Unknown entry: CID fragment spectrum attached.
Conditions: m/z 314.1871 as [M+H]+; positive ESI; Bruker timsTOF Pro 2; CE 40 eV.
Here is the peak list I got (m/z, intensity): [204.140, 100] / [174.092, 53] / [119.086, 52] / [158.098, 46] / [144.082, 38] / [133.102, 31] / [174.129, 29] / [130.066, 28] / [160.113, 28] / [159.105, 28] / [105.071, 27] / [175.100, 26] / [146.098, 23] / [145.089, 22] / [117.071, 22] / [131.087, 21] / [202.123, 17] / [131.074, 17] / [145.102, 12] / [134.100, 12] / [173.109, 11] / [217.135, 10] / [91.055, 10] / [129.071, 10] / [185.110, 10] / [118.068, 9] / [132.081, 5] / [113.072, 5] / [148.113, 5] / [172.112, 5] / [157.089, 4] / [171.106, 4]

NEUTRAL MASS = 313.1790
PRECURSOR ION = C18H24N3O2+
FRAGMENTS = 204.140 C13H18NO+, 174.129 C12H16N+, 174.092 C11H12NO+, 158.098 C11H12N+, 144.082 C10H10N+, 133.102 C10H13+, 130.066 C9H8N+, 119.086 C9H11+
FORMULA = C18H23N3O2
RDBE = 9
GROUPS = tertiary amine; benzene ring; morpholine
SMILES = CCc1ccc(C2CN(Cc3noc(C4CC4)n3)CCO2)cc1
NAME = 4-[(5-cyclopropyl-1,2,4-oxadiazol-3-yl)methyl]-2-(4-ethylphenyl)morpholine
